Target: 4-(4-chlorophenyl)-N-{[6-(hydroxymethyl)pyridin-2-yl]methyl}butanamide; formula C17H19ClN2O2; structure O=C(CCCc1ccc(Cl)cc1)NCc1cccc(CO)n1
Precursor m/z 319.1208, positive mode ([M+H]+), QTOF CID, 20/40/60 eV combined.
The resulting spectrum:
- 5-30%: 77.039, 79.055
- 30-100%: 121.077, 122.061, 125.016, 139.087, 319.121
CCS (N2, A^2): 165.2
